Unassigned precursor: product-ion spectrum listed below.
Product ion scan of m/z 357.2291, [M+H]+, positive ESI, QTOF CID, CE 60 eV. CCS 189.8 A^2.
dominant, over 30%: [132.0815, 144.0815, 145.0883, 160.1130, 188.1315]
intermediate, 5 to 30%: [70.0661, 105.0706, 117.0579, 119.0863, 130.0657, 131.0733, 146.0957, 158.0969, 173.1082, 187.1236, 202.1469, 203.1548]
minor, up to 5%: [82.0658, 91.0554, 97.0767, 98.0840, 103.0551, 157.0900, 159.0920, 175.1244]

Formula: C20H28N4O2
Smiles: Cc1cccc(N2CCN(Cc3nnc(C4CCCOC4)o3)CC2)c1C
Name: 1-(2,3-dimethylphenyl)-4-{[5-(oxan-3-yl)-1,3,4-oxadiazol-2-yl]methyl}piperazine
